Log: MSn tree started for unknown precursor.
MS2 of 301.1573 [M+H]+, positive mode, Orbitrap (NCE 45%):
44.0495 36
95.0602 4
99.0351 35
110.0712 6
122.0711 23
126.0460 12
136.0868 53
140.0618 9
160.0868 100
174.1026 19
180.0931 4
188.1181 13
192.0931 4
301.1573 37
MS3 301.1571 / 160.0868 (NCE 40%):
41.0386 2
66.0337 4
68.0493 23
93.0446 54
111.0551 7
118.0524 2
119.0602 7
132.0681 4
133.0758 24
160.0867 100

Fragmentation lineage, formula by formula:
C15H18FN6+, minus C6H8FN3 gives C9H10N3+
1. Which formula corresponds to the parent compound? C15H17FN6
2. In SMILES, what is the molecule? Cc1ccnc(N2CC3CN(c4ncncc4F)CC3C2)n1
3. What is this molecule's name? 2-[5-(5-fluoropyrimidin-4-yl)-octahydropyrrolo[3,4-c]pyrrol-2-yl]-4-methylpyrimidine
